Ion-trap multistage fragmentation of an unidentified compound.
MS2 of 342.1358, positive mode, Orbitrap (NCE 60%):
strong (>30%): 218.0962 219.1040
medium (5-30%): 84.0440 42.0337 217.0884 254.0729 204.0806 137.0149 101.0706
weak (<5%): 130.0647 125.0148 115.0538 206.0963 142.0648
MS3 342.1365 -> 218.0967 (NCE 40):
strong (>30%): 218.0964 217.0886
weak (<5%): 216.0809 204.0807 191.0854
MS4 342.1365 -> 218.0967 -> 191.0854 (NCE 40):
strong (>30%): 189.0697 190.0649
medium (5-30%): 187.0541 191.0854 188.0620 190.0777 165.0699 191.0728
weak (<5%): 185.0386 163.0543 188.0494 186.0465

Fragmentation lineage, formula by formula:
C19H21ClN3O+ -(C3H9ClN2O)-> C16H12N+ -(CHN)-> C15H11+
Which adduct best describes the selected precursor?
[M+H]+
Formula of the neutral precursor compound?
C19H20ClN3O
Write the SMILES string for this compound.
NC(=O)CCNCC(c1ccccc1Cl)c1c[nH]c2ccccc12
